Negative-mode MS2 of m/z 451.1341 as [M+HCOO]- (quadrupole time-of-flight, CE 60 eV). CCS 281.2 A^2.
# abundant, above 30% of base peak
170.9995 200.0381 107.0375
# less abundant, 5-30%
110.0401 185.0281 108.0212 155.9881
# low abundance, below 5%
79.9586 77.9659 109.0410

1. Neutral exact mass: 406.1363
2. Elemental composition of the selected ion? C21H24FN2O6S-
3. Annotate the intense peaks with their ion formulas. 200.0381 C8H10NO3S-; 185.0281 C8H9O3S-; 170.9995 C6H5NO3S-; 155.9881 C6H4O3S-; 110.0401 C6H5FN-; 107.0375 C6H5NO-
4. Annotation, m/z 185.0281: C8H9O3S-
5. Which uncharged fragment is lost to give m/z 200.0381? C13H14FNO3
6. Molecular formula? C20H23FN2O4S
7. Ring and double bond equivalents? 10
8. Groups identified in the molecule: amide, sulfonamide, benzene ring, piperidine, aryl fluoride
9. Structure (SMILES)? CCOc1ccc(S(=O)(=O)N2CCC(C(=O)Nc3ccc(F)cc3)CC2)cc1
